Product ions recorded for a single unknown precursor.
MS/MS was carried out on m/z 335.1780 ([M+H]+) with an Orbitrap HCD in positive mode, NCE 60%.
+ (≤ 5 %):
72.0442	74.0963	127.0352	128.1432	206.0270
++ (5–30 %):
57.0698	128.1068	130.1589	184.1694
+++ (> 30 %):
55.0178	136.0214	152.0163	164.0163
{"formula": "C18H26N2O2S", "smiles": "CCCCN(CCCC)C(=O)CCn1c(=O)sc2ccccc21"}
